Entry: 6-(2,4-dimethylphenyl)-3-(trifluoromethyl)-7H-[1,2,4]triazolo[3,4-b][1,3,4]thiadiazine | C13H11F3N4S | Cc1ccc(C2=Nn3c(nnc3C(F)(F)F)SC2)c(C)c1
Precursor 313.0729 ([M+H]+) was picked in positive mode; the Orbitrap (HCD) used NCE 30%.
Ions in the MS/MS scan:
strong (>30%): 132.0807 [C9H10N+] 176.0528 [C10H10NS+]
medium (5-30%): 144.0807 [C10H10N+] 145.0885 181.9993 [C4H3F3N3S+] 200.0099 298.0495 [C12H9F3N4S+] 313.0726 [C13H12F3N4S+]
weak (<5%): 117.0572 130.0651 [C9H8N+] 280.0932 [C13H11F3N4+]
